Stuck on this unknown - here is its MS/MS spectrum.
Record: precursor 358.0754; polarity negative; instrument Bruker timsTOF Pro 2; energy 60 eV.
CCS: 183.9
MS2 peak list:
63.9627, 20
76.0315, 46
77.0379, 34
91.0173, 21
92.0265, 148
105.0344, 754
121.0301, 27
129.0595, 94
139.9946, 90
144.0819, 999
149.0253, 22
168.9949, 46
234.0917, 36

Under [M-H]-, neutral M equals 358.0754 + 1.0073 = 359.0827 Da.
Only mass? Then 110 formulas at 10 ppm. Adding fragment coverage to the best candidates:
C18H17NO5S -0.2 ppm, 100%
C11H17N7O3S2 -2.1 ppm, 100%
C13H18ClN5O3S +2.2 ppm, 100%
Although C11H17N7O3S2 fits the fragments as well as C18H17NO5S does, the formula is C18H17NO5S (-0.2 ppm, RDBE 11).
Breaking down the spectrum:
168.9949 C7H5O3S-, loss of C11H11NO2
144.0819 C10H10N-, loss of C8H6O5S
139.9946 C6H4O2S-, loss of C12H12NO3
129.0595 C9H7N-, loss of C9H9O5S
105.0344 C7H5O-, loss of C11H11NO4S
92.0265 C6H4O-, loss of C12H12NO4S
77.0379 C6H5-, loss of C12H11NO5S
76.0315 C6H4-, loss of C12H12NO5S
Substructure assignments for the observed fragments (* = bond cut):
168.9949 *c1ccc(S(*)(=O)=O)c(OC)c1
144.0819 *N1CC2(CC2)c2ccccc21
105.0344 *c1ccc(*)c(OC)c1
77.0379 *c1ccccc1*
Note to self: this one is c1(OC)cc(C(=O)O)ccc1S(=O)(=O)N1CC2(CC2)c2ccccc21, C18H17NO5S.
